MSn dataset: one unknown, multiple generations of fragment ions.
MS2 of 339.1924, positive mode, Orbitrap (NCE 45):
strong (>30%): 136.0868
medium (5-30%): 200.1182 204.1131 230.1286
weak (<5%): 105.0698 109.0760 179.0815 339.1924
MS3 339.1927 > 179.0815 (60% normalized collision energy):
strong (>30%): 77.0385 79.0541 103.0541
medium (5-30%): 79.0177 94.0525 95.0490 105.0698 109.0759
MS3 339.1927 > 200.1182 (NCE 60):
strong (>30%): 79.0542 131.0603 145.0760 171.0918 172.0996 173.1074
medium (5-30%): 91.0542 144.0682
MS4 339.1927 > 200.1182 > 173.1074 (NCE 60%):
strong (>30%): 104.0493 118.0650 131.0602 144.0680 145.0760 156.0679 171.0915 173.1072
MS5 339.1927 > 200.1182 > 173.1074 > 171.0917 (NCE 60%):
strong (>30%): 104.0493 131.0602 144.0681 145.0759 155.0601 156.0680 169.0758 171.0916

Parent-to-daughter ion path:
C18H23N6O+ -(C6H9N3O)-> C12H14N3+ -(CHN)-> C11H13N2+ -(H2)-> C11H11N2+
What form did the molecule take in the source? [M+H]+
What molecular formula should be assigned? C18H22N6O
Best-matching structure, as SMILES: Cc1cncnc1N1CCN(C(=O)c2cc3c(nn2)CCCC3)CC1
